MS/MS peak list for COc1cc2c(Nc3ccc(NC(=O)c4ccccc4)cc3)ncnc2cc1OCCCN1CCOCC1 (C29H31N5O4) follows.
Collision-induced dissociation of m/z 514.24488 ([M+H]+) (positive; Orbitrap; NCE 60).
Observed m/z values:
128.10689 (100) "C7H14NO+"
100.07551 (38) "C5H10NO+"
